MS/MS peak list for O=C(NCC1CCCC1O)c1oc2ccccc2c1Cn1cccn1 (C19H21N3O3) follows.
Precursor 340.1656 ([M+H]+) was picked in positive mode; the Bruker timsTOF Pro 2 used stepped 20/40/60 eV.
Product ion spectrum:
> 30 % | 159.045 [C10H7O2+], 174.056 [C10H8NO2+], 272.129 [C16H18NO3+], 340.166 [C19H22N3O3+]
5–30 % | 79.055 [C6H7+], 81.070 [C6H9+], 97.065 [C6H9O+], 103.055 [C8H7+], 131.050 [C9H7O+], 146.061 [C9H8NO+], 186.056 [C11H8NO2+], 225.067 [C13H9N2O2+]
CCS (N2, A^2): 182.9
